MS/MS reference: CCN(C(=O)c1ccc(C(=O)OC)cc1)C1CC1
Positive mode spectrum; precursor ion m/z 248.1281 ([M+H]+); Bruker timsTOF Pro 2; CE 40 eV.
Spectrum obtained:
135.0450 / 100
103.0185 / 77
163.0420 / 70
120.0214 / 39
119.0135 / 27
75.0234 / 21
77.0394 / 13
107.0495 / 5
CCS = 157.1
